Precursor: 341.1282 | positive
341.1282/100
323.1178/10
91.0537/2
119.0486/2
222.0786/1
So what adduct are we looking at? [M+H]+. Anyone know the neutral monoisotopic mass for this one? 340.1212. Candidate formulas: C22H16N2O2 (-0.7 ppm), C15H21F4O2P (-1.8 ppm), C7H17F5N8S (-2.3 ppm), C16H27Cl2FS (+4.3 ppm); 36 CHNOPSFCl formulas within 5 ppm. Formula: C22H16N2O2. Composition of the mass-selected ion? C22H17N2O2+. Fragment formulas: 323.1178 C22H15N2O+. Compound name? 1-phenyl-2-(3-quinoxalin-2-ylphenoxy)ethanone. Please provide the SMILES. O=C(COc1cccc(-c2cnc3ccccc3n2)c1)c1ccccc1. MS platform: Orbitrap ID-X. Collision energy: NCE 20%.
